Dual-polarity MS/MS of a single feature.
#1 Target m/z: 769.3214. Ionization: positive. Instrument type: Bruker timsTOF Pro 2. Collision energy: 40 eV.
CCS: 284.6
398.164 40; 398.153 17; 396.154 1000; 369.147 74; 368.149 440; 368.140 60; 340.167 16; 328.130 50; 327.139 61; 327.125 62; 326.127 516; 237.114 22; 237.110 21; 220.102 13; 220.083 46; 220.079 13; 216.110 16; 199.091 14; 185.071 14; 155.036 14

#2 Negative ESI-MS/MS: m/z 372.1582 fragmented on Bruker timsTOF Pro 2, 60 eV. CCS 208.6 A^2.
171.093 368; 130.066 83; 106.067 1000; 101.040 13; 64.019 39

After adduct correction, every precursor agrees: 373.1661 from 769.3214 as [2M+Na]+; 373.1655 from 372.1582 as [M-H]-.
formula	C20H19N7O
fragments	from the [M-H]- precursor, 171.093 C11H11N2-; 106.067 C7H8N-; 64.019 C4H2N-
smiles	Cc1ccc(-n2nc(C(=O)NC(c3ccccc3)c3nnn[nH]3)cc2C)cc1
